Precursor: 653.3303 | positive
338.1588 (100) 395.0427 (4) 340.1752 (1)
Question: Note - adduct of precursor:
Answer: [2M+Na]+
Question: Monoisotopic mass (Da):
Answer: 315.1695
Question: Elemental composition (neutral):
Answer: C16H21N5O2
Question: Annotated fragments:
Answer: 338.1588 C16H21N5NaO2+
Question: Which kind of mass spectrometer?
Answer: Bruker timsTOF Pro 2
Question: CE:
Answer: 40 eV
Question: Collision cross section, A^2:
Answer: 238.6
